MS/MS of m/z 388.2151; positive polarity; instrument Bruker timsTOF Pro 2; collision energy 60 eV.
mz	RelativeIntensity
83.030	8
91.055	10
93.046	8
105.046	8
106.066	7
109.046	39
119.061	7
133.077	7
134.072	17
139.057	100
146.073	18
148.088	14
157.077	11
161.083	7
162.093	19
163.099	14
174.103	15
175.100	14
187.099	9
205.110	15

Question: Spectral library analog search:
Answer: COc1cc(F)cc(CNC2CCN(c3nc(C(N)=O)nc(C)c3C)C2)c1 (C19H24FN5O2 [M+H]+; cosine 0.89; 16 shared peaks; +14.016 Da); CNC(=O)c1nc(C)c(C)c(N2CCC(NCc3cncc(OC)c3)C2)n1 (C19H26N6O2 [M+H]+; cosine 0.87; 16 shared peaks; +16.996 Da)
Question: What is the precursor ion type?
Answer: [M+H]+
Question: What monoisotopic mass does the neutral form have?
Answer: 387.2071
Question: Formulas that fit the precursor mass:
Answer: C20H26FN5O2 (+2.0 ppm), C16H34FNO6S (-3.3 ppm), C15H27ClFN9 (+4.2 ppm), C18H25F4N5 (+8.3 ppm); 55 CHNOPSFCl formulas within 10 ppm
Question: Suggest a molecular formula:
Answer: C20H26FN5O2
Question: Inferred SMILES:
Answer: c1c(CNC2CCN(c3nc(C(=O)NC)nc(C)c3C)C2)cc(F)cc1OC
